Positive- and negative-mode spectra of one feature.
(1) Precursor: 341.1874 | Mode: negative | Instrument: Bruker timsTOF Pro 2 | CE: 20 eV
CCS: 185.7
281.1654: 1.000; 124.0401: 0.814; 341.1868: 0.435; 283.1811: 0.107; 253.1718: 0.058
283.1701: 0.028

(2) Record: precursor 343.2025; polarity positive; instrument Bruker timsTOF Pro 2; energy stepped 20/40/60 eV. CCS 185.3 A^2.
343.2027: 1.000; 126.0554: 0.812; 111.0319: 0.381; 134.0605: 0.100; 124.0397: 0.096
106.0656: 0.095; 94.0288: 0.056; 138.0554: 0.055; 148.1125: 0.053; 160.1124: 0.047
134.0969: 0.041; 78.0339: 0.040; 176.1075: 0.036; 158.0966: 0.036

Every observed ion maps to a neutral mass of 342.1947 from 341.1874 as [M-H]-, 342.1952 from 343.2025 as [M+H]+.
- Give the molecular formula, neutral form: C20H26N2O3
- MS2 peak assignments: from the [M-H]- precursor, 283.1811 C18H23N2O-; 281.1654 C18H21N2O-; 253.1718 C17H21N2-; 124.0401 C6H6NO2-
- SMILES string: COc1ncccc1OCC(=O)Nc1c(C(C)C)cccc1C(C)C
